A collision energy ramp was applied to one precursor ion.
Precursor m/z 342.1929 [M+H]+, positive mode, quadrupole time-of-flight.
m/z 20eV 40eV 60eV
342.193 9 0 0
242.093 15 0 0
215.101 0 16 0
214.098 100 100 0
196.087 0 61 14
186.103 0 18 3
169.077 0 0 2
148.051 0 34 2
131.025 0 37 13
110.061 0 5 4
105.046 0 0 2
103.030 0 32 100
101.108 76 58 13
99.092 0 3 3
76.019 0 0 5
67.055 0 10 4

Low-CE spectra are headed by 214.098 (C12H12N3O+); high-CE spectra are headed by 103.030 (C6H3N2+).
Fragments: 242.093 C13H12N3O2+, 214.098 C12H12N3O+, 196.087 C12H10N3+, 186.103 C11H12N3+, 148.051 C7H6N3O+, 131.025 C7H3N2O+, 103.030 C6H3N2+, 101.108 C5H13N2+
Formula: C18H23N5O2
Smiles: CN1CCN(C(=O)C2(NC(=O)c3ccc(C#N)cn3)CCCC2)CC1
